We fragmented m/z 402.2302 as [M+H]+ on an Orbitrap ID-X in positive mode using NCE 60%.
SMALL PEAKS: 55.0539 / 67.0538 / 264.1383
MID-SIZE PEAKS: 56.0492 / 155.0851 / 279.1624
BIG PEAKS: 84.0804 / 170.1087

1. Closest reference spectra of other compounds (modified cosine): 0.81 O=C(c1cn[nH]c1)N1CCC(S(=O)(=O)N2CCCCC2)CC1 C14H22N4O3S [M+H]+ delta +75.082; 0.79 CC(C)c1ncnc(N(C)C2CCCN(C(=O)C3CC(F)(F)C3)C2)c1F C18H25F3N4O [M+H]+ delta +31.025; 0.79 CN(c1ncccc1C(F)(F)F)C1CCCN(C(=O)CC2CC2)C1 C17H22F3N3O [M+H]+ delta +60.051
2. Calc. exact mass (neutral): 401.2227
3. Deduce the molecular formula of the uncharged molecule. C21H28FN5O2
4. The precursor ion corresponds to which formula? C21H29FN5O2+
5. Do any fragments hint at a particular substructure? 84.0804 = tetrahydropyridinium (piperidine type)
6. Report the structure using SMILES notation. COc1cccc(NC(=O)N2CCCC(N(C)c3ncnc(C(C)C)c3F)C2)c1
